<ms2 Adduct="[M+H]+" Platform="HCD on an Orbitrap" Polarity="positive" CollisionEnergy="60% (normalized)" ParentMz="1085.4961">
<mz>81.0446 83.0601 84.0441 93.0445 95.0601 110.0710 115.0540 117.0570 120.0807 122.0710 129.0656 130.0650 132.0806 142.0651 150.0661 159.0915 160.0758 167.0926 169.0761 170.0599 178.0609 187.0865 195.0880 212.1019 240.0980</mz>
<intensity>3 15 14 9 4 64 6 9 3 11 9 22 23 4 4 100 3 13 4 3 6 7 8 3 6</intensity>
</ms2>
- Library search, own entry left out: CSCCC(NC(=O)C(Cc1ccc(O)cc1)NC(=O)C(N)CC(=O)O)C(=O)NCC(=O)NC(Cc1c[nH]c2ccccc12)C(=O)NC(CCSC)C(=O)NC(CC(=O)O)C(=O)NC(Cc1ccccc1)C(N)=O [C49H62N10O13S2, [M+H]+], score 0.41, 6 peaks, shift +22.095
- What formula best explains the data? C51H68N14O11S
- Signature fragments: 159.0915 = tryptophan immonium, 130.0650 = indolylmethyl (quinolinium), 120.0807 = phenylalanine immonium, 110.0710 = histidine immonium
- Class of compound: Organic acids and derivatives / Carboxylic acids and derivatives
- Natural-product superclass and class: Amino acids and Peptides / Oligopeptides
- Output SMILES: C(c1cnc[nH]1)C(NC(=O)CNC(=O)C(NC(=O)C(C)NC(=O)C(Cc1c[nH]c2ccccc12)NC(=O)C(CCC(N)=O)NC(=O)C1CCC(=O)N1)C(C)C)C(=O)NC(Cc1ccccc1)C(=O)NC(CCSC)C(N)=O
- Chemical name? litorin
- Known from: Litoria aurea
